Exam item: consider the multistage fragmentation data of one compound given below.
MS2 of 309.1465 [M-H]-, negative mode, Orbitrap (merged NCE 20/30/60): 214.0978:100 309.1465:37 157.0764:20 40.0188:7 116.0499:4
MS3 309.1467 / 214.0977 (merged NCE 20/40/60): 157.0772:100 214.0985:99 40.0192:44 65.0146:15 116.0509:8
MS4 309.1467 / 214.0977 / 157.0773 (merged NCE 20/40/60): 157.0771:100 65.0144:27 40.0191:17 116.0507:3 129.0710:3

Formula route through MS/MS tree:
C16H17N6O-, minus C4H5N3 gives C12H12N3O-, minus C2H3NO gives C10H9N2-
- MolecularFormula: C16H18N6O
- 2D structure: Cc1ccc(-c2cc(C(=O)N(C)Cc3n[nH]c(C)n3)[nH]n2)cc1
